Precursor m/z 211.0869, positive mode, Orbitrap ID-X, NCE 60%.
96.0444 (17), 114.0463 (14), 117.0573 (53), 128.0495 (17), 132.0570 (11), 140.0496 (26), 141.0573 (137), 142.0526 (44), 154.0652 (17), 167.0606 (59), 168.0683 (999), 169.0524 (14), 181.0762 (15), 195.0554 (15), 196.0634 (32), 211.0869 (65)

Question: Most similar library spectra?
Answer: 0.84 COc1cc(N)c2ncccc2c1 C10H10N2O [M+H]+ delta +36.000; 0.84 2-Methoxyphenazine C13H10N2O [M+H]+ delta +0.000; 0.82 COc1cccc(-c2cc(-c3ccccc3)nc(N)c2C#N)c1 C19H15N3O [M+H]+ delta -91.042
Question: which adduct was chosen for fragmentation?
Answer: [M+H]+
Question: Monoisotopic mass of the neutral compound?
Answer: 210.0793
Question: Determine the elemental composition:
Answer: C13H10N2O
Question: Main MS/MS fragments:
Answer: 196.0634 C12H8N2O+, 168.0683 C11H8N2+, 167.0606 C11H7N2+
Question: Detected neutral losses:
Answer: CH3 (a methyl radical) to 196.0634
Question: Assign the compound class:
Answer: Organic oxygen compounds > Organooxygen compounds > Ethers
Question: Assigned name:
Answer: methoxy-PEPy
Question: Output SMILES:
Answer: COc1cncc(C#Cc2ccccn2)c1
